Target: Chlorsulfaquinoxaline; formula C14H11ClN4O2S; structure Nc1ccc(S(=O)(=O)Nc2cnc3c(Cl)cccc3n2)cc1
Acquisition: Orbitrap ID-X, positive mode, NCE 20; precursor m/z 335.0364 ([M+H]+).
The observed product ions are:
92.050 = 5 [C6H6N+],
108.044 = 8,
156.011 = 100 [C6H6NO2S+],
180.033 = 4 [C8H7ClN3+],
335.037 = 10 [C14H12ClN4O2S+]
